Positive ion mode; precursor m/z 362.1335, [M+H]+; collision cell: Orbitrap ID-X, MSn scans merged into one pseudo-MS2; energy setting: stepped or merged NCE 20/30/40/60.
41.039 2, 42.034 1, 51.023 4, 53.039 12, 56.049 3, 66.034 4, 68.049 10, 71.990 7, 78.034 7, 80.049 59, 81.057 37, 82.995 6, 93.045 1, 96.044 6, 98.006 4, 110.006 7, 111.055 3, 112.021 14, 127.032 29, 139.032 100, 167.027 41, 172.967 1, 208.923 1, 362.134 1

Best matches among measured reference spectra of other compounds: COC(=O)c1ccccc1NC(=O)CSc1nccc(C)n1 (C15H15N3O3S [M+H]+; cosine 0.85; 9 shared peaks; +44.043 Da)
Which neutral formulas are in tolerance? C21H19N3OS (+3.7 ppm), C12H23Cl2F2N5O (+4.0 ppm), C16H25FNO3PS (-4.0 ppm), C23H17F2NO (-4.4 ppm), C11H17F2N9OS (+4.8 ppm); 42 CHNOPSFCl formulas within 5 ppm
Give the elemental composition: C21H19N3OS
Parent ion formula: C21H20N3OS+
For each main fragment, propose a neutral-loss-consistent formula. 167.027 C7H7N2OS+, 139.032 C6H7N2S+, 127.032 C5H7N2S+
Proposed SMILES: Cc1ccnc(SCC(=O)N2c3ccccc3CCc3ccccc32)n1
